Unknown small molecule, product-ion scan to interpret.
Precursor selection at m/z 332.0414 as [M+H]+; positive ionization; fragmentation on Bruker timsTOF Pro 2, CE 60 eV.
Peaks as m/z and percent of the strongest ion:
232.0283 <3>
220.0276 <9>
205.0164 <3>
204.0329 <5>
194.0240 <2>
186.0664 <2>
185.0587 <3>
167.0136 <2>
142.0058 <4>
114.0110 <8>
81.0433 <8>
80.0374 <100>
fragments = 220.0276 C10H7ClN3O+, 204.0329 C10H7ClN3+, 142.0058 C6H5ClNO+, 80.0374 C4H4N2+
formula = C13H9ClF3N3O2
rdbe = 9
smiles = C(Oc1cc(Cl)ccc1NC(=O)c1ccnnc1)C(F)(F)F
